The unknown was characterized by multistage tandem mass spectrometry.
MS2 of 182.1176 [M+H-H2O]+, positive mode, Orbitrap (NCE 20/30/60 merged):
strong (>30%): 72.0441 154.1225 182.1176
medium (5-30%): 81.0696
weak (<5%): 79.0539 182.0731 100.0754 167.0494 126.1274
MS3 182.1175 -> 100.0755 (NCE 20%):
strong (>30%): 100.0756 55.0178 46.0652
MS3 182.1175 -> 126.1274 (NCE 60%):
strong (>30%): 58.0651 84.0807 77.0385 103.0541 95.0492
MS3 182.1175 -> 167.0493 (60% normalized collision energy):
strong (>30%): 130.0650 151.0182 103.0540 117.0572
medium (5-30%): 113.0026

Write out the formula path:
C10H16NO2+ -(C5H6O)-> C5H10NO+
C10H16NO2+ -(C2O2)-> C8H16N+
- Neutral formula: C10H17NO3
- 2D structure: CN(C)C(=O)C1CCC(C(=O)O)CC1
- Give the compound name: 4-(dimethylcarbamoyl)cyclohexane-1-carboxylic acid
